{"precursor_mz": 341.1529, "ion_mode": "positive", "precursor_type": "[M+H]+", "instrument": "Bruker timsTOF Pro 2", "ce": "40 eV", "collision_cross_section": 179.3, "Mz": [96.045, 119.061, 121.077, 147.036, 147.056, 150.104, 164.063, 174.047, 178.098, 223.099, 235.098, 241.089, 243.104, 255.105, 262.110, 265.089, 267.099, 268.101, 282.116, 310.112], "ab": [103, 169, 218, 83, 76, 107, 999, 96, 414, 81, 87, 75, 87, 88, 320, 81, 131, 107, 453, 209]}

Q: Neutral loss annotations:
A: CH5N (methylamine) to 310.112
Q: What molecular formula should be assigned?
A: C17H17FN6O
Q: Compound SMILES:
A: CN1C(=O)CC(Nc2ncnc3cccc(F)c23)C1c1ccnn1C
